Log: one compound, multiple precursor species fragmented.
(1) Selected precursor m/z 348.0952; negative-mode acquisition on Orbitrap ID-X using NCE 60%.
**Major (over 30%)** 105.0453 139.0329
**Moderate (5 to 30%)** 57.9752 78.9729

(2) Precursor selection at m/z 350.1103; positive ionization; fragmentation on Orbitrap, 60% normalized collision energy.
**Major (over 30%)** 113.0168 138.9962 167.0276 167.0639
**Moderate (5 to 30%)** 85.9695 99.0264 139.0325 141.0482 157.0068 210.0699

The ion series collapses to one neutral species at 349.1025 from 348.0952 as [M-H]-, 349.1030 from 350.1103 as [M+H]+.
Q: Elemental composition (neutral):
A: C15H19N5OS2
Q: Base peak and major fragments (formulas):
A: from the [M+H]+ precursor, 167.0639 C8H11N2S+, 167.0276 C7H7N2OS+, 139.0325 C6H7N2S+, 138.9962 C5H3N2OS+, 113.0168 C4H5N2S+
Q: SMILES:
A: O=C(Nc1nc(C2CC2)cs1)NC1CCN(c2nccs2)CC1
